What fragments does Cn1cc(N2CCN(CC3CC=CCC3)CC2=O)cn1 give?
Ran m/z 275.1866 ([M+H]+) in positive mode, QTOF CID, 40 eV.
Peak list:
83.0606:18[C4H7N2+] 95.0610:27[C5H7N2+] 95.0861:13[C7H11+] 96.0559:21[C4H6N3+] 97.0764:19[C5H9N2+] 107.0605:12[C6H7N2+] 110.0716:12[C5H8N3+] 122.0716:8[C6H8N3+] 124.0876:100[C6H10N3+] 138.1027:14[C7H12N3+] 138.1283:11[C9H16N+] 150.1284:15[C10H16N+]
